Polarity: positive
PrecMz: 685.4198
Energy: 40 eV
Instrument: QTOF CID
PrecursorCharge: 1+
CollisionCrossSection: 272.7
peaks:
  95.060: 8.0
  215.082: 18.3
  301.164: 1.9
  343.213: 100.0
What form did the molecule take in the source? [2M+H]+. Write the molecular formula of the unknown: C19H26N4O2. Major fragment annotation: 343.213 C19H27N4O2+, 215.082 C12H11N2O2+, 95.060 C5H7N2+. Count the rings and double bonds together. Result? 9. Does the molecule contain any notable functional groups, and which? amide; tertiary amine; benzene ring; pyrrolidine; imidazole. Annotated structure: CC1CN(C(=O)c2ccc(OCc3nccn3C)cc2)CC1N(C)C.
